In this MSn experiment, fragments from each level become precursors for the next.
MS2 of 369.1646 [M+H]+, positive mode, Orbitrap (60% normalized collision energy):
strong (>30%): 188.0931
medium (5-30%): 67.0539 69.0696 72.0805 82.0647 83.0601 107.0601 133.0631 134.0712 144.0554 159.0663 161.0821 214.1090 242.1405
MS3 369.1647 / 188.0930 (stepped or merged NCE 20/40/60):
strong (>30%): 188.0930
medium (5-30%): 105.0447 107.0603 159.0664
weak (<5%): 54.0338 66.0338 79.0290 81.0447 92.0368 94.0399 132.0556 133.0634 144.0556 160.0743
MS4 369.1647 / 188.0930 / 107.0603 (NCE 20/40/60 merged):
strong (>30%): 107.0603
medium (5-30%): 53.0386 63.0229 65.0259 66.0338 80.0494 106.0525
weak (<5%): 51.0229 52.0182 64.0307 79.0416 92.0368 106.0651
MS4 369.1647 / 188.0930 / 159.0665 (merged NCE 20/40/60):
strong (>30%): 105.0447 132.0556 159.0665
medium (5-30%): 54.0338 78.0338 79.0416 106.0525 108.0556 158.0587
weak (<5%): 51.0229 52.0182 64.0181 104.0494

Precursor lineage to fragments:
C16H20F3N6O+, minus C7H10F3NO gives C9H10N5+, minus C3H3N3 gives C6H7N2+
C16H20F3N6O+, minus C7H10F3NO gives C9H10N5+, minus CH3N gives C8H7N4+
1. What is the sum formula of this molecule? C16H19F3N6O
2. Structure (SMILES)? Cn1nccc1-c1ccc(N2CCC(C(=O)NCC(F)(F)F)CC2)nn1
